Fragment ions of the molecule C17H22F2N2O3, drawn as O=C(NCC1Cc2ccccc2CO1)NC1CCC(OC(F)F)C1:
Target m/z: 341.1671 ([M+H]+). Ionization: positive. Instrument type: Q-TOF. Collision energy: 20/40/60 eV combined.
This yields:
STRONG [over 30%] | 146.0971 164.1081
MEDIUM [5 to 30%] | 105.0704 [C8H9+] 117.0706 [C6H10FO+] 119.0862 [C6H12FO+] 129.0705 273.1606 341.1682 [C17H23F2N2O3+]
